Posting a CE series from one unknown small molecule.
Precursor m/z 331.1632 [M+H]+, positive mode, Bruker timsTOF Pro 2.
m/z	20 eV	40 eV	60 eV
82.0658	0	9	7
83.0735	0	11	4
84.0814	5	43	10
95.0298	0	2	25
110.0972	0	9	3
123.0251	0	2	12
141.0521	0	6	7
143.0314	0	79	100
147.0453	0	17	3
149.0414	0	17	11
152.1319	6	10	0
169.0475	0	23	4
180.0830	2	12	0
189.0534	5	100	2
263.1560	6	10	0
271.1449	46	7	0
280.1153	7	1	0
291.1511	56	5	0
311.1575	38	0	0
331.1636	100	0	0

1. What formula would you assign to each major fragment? 311.1575 C16H21F2N2O2+, 291.1511 C16H20FN2O2+, 271.1449 C16H19N2O2+, 189.0534 C9H8F3O+, 147.0453 C9H7O2+, 84.0814 C5H10N+, 83.0735 C5H9N+
2. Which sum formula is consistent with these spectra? C16H21F3N2O2
3. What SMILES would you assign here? c1ccc(OC(C)C(=O)N2CCC(NC)CC2)c(C(F)(F)F)c1
